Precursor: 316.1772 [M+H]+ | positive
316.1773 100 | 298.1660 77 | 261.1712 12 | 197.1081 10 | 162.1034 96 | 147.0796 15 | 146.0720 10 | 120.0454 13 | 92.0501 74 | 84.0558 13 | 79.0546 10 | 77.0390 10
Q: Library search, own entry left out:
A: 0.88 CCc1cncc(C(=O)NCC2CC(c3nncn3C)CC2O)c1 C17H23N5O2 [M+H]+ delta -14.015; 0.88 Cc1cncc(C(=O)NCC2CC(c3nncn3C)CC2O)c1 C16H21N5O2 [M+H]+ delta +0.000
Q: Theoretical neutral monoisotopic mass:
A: 315.1695
Q: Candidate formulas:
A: C16H21N5O2 (+1.3 ppm), C14H26N3O3P (-4.0 ppm), C9H26N5O5P (+8.8 ppm); 24 CHNOPSFCl formulas within 10 ppm
Q: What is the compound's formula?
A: C16H21N5O2
Q: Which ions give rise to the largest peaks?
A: 298.1660 C16H20N5O+, 162.1034 C9H12N3+, 92.0501 C6H6N+
Q: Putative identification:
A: N-{[(1R,2R,4S)-2-hydroxy-4-(4-methyl-4H-1,2,4-triazol-3-yl)cyclopentyl]methyl}-3-methylpyridine-2-carboxamide
Q: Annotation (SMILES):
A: Cc1cccnc1C(=O)NCC1CC(c2nncn2C)CC1O
Q: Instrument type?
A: Bruker timsTOF Pro 2
Q: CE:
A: stepped 20/40/60 eV
Q: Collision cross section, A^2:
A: 172.7
